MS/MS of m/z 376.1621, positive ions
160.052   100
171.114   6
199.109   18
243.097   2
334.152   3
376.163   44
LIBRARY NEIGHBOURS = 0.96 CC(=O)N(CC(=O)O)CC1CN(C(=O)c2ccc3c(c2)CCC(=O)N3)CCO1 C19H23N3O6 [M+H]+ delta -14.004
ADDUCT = [M+H]+
FORMULA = C17H21N5O5
SMILES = CC(=O)N(CC(=O)O)CC1CN(C(=O)c2cnn3ccc(C)nc23)CCO1
INSTRUMENT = Bruker timsTOF Pro 2
COLLISION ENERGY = 20 eV
CCS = 184.5
